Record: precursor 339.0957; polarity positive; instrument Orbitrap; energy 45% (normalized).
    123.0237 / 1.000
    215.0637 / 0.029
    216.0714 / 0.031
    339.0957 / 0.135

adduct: [M+H]+
neutral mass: 338.0889
formula: C19H15FN2OS
fragments: 216.0714 C12H12N2S+, 123.0237 C7H4FO+
groups: amide; benzene ring; thiazole; aryl fluoride
smiles: Cc1nc(-c2ccc3c(c2)CCN3C(=O)c2ccc(F)cc2)cs1
name: 1-(4-FLUOROBENZOYL)-5-(2-METHYL-1,3-THIAZOL-4-YL)-2,3-DIHYDRO-1H-INDOLE
